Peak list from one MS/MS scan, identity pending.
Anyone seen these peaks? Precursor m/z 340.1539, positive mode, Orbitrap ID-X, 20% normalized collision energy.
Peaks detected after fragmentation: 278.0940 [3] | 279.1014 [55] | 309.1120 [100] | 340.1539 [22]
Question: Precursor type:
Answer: [M+H]+
Question: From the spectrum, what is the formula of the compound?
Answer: C20H21NO4
Question: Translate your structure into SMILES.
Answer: COc1cc2c(cc1OC)CC1c3c(cc4c(c3-2)OCO4)CCN1C
Question: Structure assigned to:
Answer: L-dicentrine
Question: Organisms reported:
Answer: Stephania pierrei, Stephania abyssinica, Ocotea leucoxylon and others
